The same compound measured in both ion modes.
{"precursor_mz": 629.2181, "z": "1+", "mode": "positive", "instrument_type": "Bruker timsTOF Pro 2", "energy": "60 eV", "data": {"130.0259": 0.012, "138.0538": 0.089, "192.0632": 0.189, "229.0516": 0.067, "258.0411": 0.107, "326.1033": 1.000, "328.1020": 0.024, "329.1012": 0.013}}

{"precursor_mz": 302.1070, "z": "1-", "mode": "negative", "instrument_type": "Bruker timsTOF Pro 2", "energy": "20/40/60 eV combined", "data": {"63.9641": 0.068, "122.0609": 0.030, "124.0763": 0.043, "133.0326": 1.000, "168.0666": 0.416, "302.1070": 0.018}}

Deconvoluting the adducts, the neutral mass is 303.1144 from 629.2181 as [2M+Na]+; 303.1143 from 302.1070 as [M-H]-.
Formula	C13H21NO5S
Fragments	from the [2M+Na]+ precursor, 326.1033 C13H21NNaO5S+; 258.0411 C8H13NNaO5S+; 192.0632 C8H11NNaO3+; 138.0538 C7H8NO2+
Smiles	O=C(O)C1CCCN1C(=O)CCS(=O)(=O)C1CCCC1
Name	(2R)-1-[3-(cyclopentanesulfonyl)propanoyl]pyrrolidine-2-carboxylic acid
